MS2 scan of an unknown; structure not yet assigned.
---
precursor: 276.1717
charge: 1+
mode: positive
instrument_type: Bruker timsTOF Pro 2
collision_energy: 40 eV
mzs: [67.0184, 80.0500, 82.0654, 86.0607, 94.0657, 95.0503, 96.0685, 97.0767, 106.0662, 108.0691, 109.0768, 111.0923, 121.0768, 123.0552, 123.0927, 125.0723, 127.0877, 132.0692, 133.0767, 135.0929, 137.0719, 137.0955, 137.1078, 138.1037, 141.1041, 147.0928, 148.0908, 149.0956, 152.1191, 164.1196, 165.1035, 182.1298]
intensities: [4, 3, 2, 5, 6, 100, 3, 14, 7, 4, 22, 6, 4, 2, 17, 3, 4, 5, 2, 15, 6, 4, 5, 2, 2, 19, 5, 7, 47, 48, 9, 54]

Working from [M+H]+: M = 276.1717 - 1.0073 = 275.1644 Da.
Formula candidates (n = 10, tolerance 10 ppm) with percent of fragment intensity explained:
C12H22FN3O3 -0.3 ppm, 72%
C15H21N3O2 +3.8 ppm, 98%
C12H25N3O2S -8.4 ppm, 72%
C10H19F2N7 -9.4 ppm, 64%
C8H18FN9O +9.4 ppm, 98%
Rather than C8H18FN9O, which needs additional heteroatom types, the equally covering C15H21N3O2 is selected (+3.8 ppm, RDBE 7).
Annotated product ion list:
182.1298 C9H16N3O+, loss of C6H6O
164.1196 C9H14N3+, loss of C6H8O2
152.1191 C8H14N3+, loss of C7H8O2
147.0928 C9H11N2+, loss of C6H11NO2
135.0929 C8H11N2+, loss of C7H11NO2
123.0927 C7H11N2+, loss of C8H11NO2
109.0768 C6H9N2+, loss of C9H13NO2
97.0767 C5H9N2+, loss of C10H13NO2
95.0503 C6H7O+, loss of C9H15N3O
Interpreted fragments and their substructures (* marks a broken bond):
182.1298 *NC1CCOC1c1cn(C)nc1C
109.0768 *C(*)c1cn(C)nc1C
97.0767 *c1cn(C)nc1C
95.0503 *C(=O)C=C1CCC1
The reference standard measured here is 2-cyclobutylidene-N-[(2R,3S)-2-(1,3-dimethyl-1H-pyrazol-4-yl)oxolan-3-yl]acetamide, C15H21N3O2, O1CCC(NC(=O)C=C2CCC2)C1c1cn(C)nc1C.
